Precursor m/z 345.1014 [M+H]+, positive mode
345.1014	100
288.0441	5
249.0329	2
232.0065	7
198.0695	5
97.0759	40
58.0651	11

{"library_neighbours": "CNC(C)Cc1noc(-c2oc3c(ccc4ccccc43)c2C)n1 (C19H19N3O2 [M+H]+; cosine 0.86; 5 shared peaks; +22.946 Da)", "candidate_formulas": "C16H16N4O3S (-0.5 ppm), C14H10F2N8O (-1.3 ppm), C18H17ClN2O3 (+3.9 ppm), C11H11F3N8O2 (-4.6 ppm); 45 CHNOPSFCl formulas within 5 ppm", "formula": "C16H16N4O3S", "smiles": "CNC(C)Cc1noc(-c2cnc(-c3ccc4c(c3)OCO4)s2)n1", "instrument": "Orbitrap ID-X", "collision_energy": "NCE 15"}
